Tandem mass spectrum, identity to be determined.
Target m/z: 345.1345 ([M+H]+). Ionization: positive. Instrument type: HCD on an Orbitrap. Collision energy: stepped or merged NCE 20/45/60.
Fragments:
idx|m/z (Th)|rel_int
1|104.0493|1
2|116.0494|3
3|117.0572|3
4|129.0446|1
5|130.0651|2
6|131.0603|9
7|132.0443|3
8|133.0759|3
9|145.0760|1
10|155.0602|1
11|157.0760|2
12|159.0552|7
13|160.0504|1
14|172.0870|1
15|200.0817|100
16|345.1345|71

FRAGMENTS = 200.0817 C11H10N3O+; 159.0552 C9H7N2O+
FORMULA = C20H16N4O2
GROUPS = amide; benzene ring; pyrazole
SMILES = Cc1cc(NC(=O)c2cc(-c3ccccc3)on2)n(-c2ccccc2)n1
